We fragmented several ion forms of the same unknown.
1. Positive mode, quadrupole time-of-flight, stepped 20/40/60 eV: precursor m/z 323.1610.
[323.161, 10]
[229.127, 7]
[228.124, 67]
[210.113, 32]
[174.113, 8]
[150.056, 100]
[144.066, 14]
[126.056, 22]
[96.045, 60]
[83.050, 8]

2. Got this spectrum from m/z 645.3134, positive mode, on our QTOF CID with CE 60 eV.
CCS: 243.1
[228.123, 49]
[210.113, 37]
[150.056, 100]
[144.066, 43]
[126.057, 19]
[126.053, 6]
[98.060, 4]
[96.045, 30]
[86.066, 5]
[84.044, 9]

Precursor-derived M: 322.1537 from 323.1610 as [M+H]+; 322.1531 from 645.3134 as [2M+H]+.
What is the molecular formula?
C16H22N2O5
Label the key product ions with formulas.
from the [2M+H]+ precursor, 228.123 C11H18NO4+; 210.113 C11H16NO3+; 150.056 C8H8NO2+; 144.066 C6H10NO3+; 96.045 C5H6NO+
Structure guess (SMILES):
O=C(O)CCN(C(=O)CCn1ccccc1=O)C1CCOCC1
